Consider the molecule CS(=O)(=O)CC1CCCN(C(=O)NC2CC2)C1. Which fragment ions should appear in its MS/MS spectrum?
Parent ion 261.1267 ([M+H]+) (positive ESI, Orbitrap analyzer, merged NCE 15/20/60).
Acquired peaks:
{"moz": [41.0385, 53.0384, 55.0540, 62.9896, 79.0539, 81.0002, 81.0695, 82.0284, 82.0648, 95.0488, 96.0804, 124.0753, 178.0895, 204.0687, 261.1270],
 "relInt": [3, 8, 3, 5, 48, 9, 80, 3, 3, 3, 5, 19, 100, 44, 22],
 "ion": ["C3H5+", "C4H5+", "C4H7+", "CH3OS+", "C6H7+", "CH5O2S+", "C6H9+", "C4H4NO+", "C5H8N+", "C6H7O+", "C6H10N+", "C7H10NO+", "C7H16NO2S+", "C8H14NO3S+", "C11H21N2O3S+"]}
